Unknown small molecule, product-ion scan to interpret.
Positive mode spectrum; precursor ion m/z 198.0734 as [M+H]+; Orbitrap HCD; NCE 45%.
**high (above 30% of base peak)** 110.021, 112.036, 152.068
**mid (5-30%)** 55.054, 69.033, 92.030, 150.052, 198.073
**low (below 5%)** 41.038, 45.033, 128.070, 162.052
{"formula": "C7H10F3NO2", "smiles": "O=C(O)C1CCN(CC(F)(F)F)C1"}
